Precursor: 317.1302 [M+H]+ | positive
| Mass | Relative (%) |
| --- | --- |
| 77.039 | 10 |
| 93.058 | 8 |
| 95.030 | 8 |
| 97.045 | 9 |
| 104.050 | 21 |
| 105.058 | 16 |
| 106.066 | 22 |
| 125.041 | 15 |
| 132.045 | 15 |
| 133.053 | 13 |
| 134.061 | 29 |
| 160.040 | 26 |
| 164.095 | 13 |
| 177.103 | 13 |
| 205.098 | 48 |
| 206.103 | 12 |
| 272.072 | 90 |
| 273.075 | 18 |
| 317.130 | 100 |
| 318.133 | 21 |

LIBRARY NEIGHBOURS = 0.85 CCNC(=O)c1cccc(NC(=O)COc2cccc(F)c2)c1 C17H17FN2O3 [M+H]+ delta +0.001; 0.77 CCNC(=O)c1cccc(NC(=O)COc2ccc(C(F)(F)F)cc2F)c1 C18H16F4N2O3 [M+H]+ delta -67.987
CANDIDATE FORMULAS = C17H17FN2O3 (+1.9 ppm), C12H21ClN6S (-2.4 ppm), C13H16N8S (+3.4 ppm), C12H26ClO5P (+7.2 ppm); 52 CHNOPSFCl formulas within 10 ppm
FORMULA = C17H17FN2O3
DIAGNOSTIC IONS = 77.039 = phenyl
SMILES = CCNC(=O)c1cccc(NC(=O)COc2ccccc2F)c1
INSTRUMENT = Bruker timsTOF Pro 2
COLLISION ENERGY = 20/40/60 eV combined
CCS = 179.9
